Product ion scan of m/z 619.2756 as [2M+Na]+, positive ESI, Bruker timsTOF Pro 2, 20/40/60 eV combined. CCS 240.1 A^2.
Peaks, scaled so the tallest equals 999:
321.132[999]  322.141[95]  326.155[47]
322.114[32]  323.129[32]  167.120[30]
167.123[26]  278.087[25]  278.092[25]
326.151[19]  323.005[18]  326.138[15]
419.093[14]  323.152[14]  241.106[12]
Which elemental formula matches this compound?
C16H18N4O2
Precursor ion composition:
C32H36N8NaO4+
Key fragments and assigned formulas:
321.132 C16H18N4NaO2+
Enter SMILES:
CCn1ccc(NC(=O)C2CN(C)C(=O)c3ccccc32)n1
